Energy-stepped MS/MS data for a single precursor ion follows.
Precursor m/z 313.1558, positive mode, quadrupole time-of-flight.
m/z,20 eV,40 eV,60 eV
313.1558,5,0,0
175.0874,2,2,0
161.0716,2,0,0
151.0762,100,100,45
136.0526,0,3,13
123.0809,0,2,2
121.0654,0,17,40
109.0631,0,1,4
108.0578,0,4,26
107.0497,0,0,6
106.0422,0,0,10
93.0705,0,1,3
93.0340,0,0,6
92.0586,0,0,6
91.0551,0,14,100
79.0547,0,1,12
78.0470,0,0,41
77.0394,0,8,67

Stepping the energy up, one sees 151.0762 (C9H11O2+) lose its lead to 91.0551 (C7H7+).
Adduct: [M+H]+
Fragments: 151.0762 C9H11O2+, 136.0526 C8H8O2+, 121.0654 C8H9O+, 108.0578 C7H8O+, 91.0551 C7H7+, 79.0547 C6H7+, 78.0470 C6H6+, 77.0394 C6H5+
Formula: C18H20N2O3
Name: 7-{[(3,5-dimethoxyphenyl)methyl]amino}-1,2,3,4-tetrahydroisoquinolin-1-one
Smiles: COc1cc(CNc2ccc3c(c2)C(=O)NCC3)cc(OC)c1
